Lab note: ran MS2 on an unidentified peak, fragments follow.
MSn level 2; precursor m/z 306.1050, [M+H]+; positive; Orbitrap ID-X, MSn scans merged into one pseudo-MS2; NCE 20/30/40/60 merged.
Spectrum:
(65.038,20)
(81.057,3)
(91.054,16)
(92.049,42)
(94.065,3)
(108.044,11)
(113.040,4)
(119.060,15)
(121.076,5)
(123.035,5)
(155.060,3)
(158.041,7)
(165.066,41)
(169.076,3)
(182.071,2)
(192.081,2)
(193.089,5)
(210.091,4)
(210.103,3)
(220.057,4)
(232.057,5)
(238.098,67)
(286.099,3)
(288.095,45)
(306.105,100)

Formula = C15H13F2N3O2
Smiles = O=C(Nc1ccc(OC(F)F)cc1)c1cc2c(nn1)CCC2
